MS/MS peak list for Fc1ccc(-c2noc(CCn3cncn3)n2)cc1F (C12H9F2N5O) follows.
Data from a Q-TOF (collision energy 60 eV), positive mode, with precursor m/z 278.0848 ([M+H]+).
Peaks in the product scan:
63.0237 = 7, 70.0405 = 14, 75.0046 = 2, 93.0141 = 4, 101.0206 = 44, 113.0205 = 100, 126.0157 = 3, 139.0237 = 2, 140.0315 = 6, 141.0270 = 13, 153.0267 = 33, 167.0417 = 3, 181.0219 = 3
